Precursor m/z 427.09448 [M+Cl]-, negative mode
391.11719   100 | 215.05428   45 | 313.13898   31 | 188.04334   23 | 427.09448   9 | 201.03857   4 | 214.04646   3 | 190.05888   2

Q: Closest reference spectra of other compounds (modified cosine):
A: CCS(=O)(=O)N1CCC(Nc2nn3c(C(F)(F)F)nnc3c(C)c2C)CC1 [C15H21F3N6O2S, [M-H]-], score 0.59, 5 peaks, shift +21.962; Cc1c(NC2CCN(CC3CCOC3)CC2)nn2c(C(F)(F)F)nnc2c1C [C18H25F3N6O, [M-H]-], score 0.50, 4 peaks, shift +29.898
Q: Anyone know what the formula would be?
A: C14H19F3N6O2S
Q: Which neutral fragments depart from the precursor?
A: ClH (hydrogen chloride) to 391.11719
Q: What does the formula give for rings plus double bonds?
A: 7
Q: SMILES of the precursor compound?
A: Cc1c(NCC2CCCN2S(C)(=O)=O)nn2c(C(F)(F)F)nnc2c1C
Q: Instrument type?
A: Orbitrap ID-X
Q: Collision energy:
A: stepped or merged NCE 15/20/60
